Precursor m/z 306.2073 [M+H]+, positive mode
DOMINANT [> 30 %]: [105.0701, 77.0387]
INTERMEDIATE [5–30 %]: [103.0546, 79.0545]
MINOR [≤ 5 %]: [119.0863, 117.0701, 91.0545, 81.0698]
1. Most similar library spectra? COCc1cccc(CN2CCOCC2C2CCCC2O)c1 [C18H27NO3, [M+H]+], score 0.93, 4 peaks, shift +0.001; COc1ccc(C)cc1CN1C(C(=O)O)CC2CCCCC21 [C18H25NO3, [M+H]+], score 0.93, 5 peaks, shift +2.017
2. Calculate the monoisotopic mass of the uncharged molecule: 305.1991
3. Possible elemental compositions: C15H28FNO4 (-0.7 ppm), C18H27NO3 (+3.0 ppm), C13H28ClN5O (+5.8 ppm), C11H24FN7O2 (+8.1 ppm); 10 CHNOPSFCl formulas within 10 ppm
4. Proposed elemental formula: C18H27NO3
5. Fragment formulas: 105.0701 C8H9+; 79.0545 C6H7+; 77.0387 C6H5+
6. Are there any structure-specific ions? 91.0545 = benzyl/tropylium; 77.0387 = phenyl
7. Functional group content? amide, benzene ring
8. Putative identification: N-methyl-N-[(2-methylphenyl)methyl]-2-[(oxan-2-yl)methoxy]propanamide
9. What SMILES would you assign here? Cc1ccccc1CN(C)C(=O)C(C)OCC1CCCCO1
10. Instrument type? Bruker timsTOF Pro 2
11. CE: 60 eV
12. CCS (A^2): 174.9
